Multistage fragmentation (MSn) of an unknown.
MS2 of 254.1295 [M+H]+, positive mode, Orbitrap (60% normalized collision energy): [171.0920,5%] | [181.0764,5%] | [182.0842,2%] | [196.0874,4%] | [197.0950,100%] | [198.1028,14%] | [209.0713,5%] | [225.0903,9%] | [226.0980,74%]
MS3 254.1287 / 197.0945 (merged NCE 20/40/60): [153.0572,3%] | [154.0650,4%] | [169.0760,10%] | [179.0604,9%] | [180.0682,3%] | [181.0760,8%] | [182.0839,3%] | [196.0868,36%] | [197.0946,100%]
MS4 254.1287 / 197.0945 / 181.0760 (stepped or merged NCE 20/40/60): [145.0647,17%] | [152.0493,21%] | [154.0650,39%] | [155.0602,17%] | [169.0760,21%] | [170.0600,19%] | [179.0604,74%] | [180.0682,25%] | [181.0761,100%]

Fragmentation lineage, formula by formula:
C15H16N3O+, minus C3H5O gives C12H11N3+, minus H2N gives C12H9N2+
1. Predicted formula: C15H15N3O
2. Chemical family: Benzoquinolines
3. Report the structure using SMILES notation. CCOc1ccc2nc3cc(N)ccc3c(N)c2c1
4. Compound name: Ethacridine
